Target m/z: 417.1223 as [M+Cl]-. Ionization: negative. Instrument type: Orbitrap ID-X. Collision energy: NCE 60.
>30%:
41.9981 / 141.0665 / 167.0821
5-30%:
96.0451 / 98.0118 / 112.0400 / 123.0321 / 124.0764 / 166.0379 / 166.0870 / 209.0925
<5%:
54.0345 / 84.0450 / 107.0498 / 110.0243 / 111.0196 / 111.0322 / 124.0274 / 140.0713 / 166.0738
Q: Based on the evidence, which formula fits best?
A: C18H23FN2O6
Q: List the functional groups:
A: carboxylic acid; amide; ketone; carbamate; benzene ring
Q: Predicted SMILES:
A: CC(C)C(NC(=O)OCc1ccccc1)C(=O)NC(CC(=O)O)C(=O)CF
